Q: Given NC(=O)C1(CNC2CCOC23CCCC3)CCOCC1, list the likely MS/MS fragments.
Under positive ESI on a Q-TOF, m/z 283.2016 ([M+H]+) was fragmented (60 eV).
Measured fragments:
77.0396 0.60, 79.0551 1.00, 81.0708 0.70, 91.0551 0.44, 95.0862 0.25, 105.0705 0.17, 107.0866 0.23, 110.0975 0.76
